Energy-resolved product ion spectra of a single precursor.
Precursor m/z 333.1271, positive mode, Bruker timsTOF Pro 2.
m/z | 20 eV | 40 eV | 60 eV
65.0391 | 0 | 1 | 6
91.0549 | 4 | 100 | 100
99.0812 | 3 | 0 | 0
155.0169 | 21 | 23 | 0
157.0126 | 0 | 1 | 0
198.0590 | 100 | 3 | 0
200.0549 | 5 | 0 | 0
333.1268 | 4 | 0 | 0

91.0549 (C7H7+) becomes the base peak at high energy, while 198.0590 (C9H12NO2S+) holds that role at low energy.
Question: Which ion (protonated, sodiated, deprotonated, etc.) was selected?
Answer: [M+H]+
Question: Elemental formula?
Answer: C17H20N2O3S
Question: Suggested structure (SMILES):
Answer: Cc1ccc(NC(=O)CN(C)S(=O)(=O)c2cccc(C)c2)cc1
